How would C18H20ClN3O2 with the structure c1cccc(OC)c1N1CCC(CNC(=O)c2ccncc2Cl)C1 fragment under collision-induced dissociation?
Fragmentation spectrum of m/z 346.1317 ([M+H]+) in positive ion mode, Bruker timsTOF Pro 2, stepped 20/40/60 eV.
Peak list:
Tall [over 30%]: m/z 346.1329
Medium [5 to 30%]: m/z 111.9953,120.0449,121.0526,136.0763,139.9902,174.0917,176.1074,188.1075,190.1231
Short [up to 5%]: m/z 84.9846,133.0525,134.0602,146.0603,156.1027,160.0761,162.0917,172.0761,175.0989,191.0819
Ion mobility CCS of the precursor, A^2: 182.0
